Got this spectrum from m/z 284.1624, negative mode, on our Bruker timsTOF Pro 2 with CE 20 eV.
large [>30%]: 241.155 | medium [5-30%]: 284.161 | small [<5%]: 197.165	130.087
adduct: [M-H]-
candidate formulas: C16H22F3N (-2.7 ppm), C13H23N3O4 (+2.9 ppm), C13H26ClF2NO (+9.0 ppm); 13 CHNOPSFCl formulas within 10 ppm
formula: C13H23N3O4
fragments: 241.155 C12H21N2O3-; 197.165 C11H21N2O-; 130.087 C6H12NO2-
smiles: CC(C)CC(NC(=O)C1CCCN(C(N)=O)C1)C(=O)O
